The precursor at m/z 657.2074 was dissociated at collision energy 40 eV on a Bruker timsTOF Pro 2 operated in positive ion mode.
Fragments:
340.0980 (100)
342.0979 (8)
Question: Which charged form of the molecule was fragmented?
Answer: [2M+Na]+
Question: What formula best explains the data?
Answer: C17H19NO3S
